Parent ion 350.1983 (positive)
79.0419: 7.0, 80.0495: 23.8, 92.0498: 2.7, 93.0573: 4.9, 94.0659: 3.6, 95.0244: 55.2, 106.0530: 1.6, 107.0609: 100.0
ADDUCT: [M+H]+
CANDIDATE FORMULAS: C17H24FN5O2 (-1.1 ppm), C9H26ClF2N9O (-1.9 ppm), C20H23N5O (+2.2 ppm), C19H27NO5 (+6.0 ppm), C14H28ClN5O3 (+8.5 ppm); 29 CHNOPSFCl formulas within 10 ppm
FORMULA: C20H23N5O
FRAGMENTS: 107.0609 C6H7N2+, 95.0244 C4H3N2O+, 94.0659 C6H8N+, 93.0573 C6H7N+, 80.0495 C5H6N+, 79.0419 C5H5N+
GROUPS: amide, pyridine, pyrazole
SMILES: CC(C)(C)n1cc(C(=O)N(Cc2ccncc2)Cc2cccnc2)cn1
INSTRUMENT: Bruker timsTOF Pro 2
COLLISION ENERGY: 60 eV
CCS: 195.2
